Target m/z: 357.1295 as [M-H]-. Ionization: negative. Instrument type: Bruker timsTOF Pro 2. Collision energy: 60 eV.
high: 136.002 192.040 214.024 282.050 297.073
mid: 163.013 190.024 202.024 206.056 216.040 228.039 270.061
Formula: C14H17F3N6O2
Structure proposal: C1COC(CN(C)c2nc(OC)cc(C(F)(F)F)n2)C1c1ncn[nH]1
